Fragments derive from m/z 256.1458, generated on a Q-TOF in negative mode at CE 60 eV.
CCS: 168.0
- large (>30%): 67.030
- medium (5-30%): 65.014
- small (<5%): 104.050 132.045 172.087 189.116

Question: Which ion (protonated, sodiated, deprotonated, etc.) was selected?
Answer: [M-H]-
Question: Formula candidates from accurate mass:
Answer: C15H19N3O (+1.0 ppm), C13H24NO2P (-5.4 ppm), C14H24ClNO (-6.1 ppm), C10H19F4N3 (+6.1 ppm); 8 CHNOPSFCl formulas within 10 ppm
Question: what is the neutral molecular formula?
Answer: C15H19N3O
Question: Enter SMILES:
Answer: CC(C)(C)C(=O)Nc1cccc(Cn2cccn2)c1
